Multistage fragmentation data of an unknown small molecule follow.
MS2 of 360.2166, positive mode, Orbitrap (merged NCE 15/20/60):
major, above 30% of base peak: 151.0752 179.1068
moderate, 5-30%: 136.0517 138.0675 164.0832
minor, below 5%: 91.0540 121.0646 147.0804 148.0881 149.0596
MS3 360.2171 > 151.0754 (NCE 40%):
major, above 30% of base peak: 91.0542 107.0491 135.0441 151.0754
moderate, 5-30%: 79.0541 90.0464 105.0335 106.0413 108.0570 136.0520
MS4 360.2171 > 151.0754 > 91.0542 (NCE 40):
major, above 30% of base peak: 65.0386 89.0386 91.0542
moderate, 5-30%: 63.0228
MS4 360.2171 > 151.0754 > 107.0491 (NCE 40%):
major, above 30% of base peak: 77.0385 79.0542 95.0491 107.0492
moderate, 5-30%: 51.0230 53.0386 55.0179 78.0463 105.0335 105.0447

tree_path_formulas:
C21H30NO4+ -(C12H19NO2)-> C9H11O2+ -(C2H4O2)-> C7H7+
C21H30NO4+ -(C12H19NO2)-> C9H11O2+ -(C2H4O)-> C7H7O+
1. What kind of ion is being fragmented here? [M+NH4]+
2. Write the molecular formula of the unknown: C21H26O4
3. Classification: Benzene and substituted derivatives / Methoxybenzenes
4. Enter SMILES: C=CCc1ccc(OC(C)Cc2ccc(OC)c(OC)c2)c(OC)c1
